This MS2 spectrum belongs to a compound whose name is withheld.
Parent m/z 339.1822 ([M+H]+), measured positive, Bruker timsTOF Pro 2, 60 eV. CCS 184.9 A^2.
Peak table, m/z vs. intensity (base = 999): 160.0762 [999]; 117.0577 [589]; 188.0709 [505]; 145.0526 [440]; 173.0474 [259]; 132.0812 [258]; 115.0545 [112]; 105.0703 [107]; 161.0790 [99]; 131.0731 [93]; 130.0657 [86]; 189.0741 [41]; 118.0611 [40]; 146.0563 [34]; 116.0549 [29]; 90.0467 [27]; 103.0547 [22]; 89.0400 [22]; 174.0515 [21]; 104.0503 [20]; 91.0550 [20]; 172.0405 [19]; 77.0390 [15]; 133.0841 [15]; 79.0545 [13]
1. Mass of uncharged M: 338.1743
2. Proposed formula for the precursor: C19H23N4O2+
3. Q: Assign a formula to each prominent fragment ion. 160.0762 C10H10NO+; 132.0812 C9H10N+; 117.0577 C8H7N+
4. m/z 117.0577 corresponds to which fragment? C8H7N+
5. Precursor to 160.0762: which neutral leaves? C9H13N3O
6. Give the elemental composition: C19H22N4O2
7. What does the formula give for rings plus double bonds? 11
8. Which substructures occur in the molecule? phenol, secondary amine, benzene ring, pyridine, pyrazole
9. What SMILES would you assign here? Cn1cc(C2OCCCC2NCc2cc3ccccc3nc2O)cn1
10. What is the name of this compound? 3-({[(2R,3S)-2-(1-methyl-1H-pyrazol-4-yl)oxan-3-yl]amino}methyl)quinolin-2-ol
